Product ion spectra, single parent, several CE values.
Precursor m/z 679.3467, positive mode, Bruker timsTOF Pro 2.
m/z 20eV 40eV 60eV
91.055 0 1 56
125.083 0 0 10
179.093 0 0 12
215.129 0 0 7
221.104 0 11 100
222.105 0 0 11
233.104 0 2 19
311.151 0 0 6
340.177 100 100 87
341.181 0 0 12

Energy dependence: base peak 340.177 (C18H22N5O2+) at low CE -> 221.104 (C10H13N4O2+) at high CE.
How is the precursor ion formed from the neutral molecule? [2M+H]+
Anyone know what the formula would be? C18H21N5O2
Putative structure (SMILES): O=C(Nc1nncn1C1CC1)C1CCC(=O)N(Cc2ccccc2)C1
